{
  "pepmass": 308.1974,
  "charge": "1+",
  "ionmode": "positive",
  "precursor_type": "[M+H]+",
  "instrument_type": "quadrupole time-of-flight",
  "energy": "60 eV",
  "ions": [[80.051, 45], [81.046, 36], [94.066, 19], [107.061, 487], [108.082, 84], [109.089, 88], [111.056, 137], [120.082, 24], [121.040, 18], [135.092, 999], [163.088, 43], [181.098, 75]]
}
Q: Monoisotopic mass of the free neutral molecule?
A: 307.1896
Q: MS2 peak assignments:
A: 163.088 C9H11N2O+, 135.092 C8H11N2+, 109.089 C7H11N+, 108.082 C7H10N+, 107.061 C6H7N2+, 81.046 C4H5N2+, 80.051 C5H6N+
Q: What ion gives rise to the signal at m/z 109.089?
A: C7H11N+
Q: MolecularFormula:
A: C16H25N3O3
Q: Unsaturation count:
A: 6
Q: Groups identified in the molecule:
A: carboxylic acid; amide; pyrazole
Q: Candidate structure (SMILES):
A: C1CCCc2c(CC(=O)N(CC(=O)O)CC(C)(C)C)cnn21
Q: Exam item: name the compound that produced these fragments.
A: 2-[N-(2,2-dimethylpropyl)-2-{4H,5H,6H,7H-pyrazolo[1,5-a]pyridin-3-yl}acetamido]acetic acid
